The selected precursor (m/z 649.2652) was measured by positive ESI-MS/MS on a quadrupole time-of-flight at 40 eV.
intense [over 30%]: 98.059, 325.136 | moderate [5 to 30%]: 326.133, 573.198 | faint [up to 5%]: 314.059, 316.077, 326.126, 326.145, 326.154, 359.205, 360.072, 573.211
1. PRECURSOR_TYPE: [2M+H]+
2. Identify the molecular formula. C16H18F2N2O3
3. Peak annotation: 325.136 C16H19F2N2O3+; 98.059 C5H8NO+
4. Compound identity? 5-[2-(3,4-difluorophenyl)morpholine-4-carbonyl]-1-methylpyrrolidin-2-one
5. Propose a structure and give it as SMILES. CN1C(=O)CCC1C(=O)N1CCOC(c2ccc(F)c(F)c2)C1
